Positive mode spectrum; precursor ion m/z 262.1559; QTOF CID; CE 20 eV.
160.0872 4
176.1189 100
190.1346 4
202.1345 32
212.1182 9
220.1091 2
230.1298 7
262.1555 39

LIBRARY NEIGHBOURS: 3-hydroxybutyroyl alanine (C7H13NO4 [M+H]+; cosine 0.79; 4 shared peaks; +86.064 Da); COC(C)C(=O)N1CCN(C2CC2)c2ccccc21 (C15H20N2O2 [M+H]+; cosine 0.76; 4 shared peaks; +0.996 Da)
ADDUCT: [M+H]+
FORMULA: C14H19N3O2
FRAGMENTS: 230.1298 C13H16N3O+, 212.1182 C13H14N3+, 202.1345 C12H16N3+, 190.1346 C11H16N3+, 176.1189 C10H14N3+
RDBE: 7
NAME: N-[5-cyano-2-(propylamino)phenyl]-2-methoxypropanamide
SMILES: CCCNc1ccc(C#N)cc1NC(=O)C(C)OC
